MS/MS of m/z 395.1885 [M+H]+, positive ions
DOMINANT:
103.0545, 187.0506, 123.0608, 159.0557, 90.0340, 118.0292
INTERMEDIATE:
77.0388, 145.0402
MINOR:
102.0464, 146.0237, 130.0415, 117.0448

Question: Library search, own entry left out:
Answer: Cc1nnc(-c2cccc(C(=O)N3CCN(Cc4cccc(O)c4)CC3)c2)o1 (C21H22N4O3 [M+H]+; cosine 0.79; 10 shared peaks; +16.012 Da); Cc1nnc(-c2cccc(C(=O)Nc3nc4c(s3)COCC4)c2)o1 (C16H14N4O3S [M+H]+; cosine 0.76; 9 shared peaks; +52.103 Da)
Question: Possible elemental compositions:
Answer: C14H25ClF2N8O (+1.1 ppm), C22H23FN4O2 (+1.8 ppm), C14H30F3N2O5P (-8.2 ppm), C11H27N10O2PS (+9.0 ppm); 98 CHNOPSFCl formulas within 10 ppm
Question: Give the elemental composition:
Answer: C22H23FN4O2
Question: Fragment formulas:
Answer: 187.0506 C10H7N2O2+, 159.0557 C9H7N2O+, 123.0608 C8H8F+, 103.0545 C8H7+, 90.0340 C6H4N+
Question: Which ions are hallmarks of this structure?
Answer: 77.0388 = phenyl
Question: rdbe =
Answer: 13
Question: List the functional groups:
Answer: amide; tertiary amine; benzene ring; piperazine; aryl fluoride
Question: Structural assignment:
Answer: c1cc(C(=O)N2CCN(C(C)c3cccc(F)c3)CC2)cc(-c2nnc(C)o2)c1
Question: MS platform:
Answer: Bruker timsTOF Pro 2
Question: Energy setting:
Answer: 60 eV
Question: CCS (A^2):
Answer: 201.0
